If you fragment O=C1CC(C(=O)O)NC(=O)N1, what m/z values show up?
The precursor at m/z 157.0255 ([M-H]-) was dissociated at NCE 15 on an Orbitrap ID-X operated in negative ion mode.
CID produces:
30-100%: [41.9982; 113.0355]
5-30%: [70.0295; 114.0195; 157.0255]
0-5%: [71.0247]
